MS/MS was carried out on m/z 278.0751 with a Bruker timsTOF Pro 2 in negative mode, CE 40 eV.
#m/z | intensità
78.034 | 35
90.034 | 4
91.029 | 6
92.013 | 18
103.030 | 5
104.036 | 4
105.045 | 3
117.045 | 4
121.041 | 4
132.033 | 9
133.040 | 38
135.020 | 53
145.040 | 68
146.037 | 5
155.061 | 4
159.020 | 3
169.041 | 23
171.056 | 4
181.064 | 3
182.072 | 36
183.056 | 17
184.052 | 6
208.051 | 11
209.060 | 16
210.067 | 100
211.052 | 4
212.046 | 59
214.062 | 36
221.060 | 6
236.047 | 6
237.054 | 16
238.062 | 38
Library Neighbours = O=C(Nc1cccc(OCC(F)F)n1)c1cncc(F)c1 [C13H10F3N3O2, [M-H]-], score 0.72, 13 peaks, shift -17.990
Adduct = [M-H]-
Formula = C13H11F2N3O2
Precursor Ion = C13H10F2N3O2-
Smiles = O=C(Nc1cccc(OCC(F)F)n1)c1ccncc1
Name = N-[6-(2,2-difluoroethoxy)pyridin-2-yl]pyridine-4-carboxamide
